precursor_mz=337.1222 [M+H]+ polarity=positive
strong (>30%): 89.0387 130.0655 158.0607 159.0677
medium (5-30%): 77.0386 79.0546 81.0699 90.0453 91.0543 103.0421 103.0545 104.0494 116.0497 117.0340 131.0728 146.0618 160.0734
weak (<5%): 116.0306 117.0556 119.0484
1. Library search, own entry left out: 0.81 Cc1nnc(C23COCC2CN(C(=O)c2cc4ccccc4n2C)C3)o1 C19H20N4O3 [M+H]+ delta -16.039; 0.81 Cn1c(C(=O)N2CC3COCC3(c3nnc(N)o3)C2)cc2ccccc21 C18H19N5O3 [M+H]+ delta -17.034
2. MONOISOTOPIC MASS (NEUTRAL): 336.1144
3. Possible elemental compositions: C16H20N2O4S (+1.6 ppm), C19H16F4O (+3.6 ppm), C9H14F6N6O (+4.7 ppm), C10H20ClF3N4O3 (-8.0 ppm), C13H22Cl2N4O2 (+8.8 ppm); 77 CHNOPSFCl formulas within 10 ppm
4. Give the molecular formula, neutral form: C16H20N2O4S
5. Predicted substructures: sulfonamide, benzene ring
6. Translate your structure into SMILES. Cc1nc(-c2ccc(S(=O)(=O)NCC3CCCCO3)cc2)co1
7. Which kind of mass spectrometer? Bruker timsTOF Pro 2
8. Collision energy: 60 eV
9. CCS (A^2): 192.2
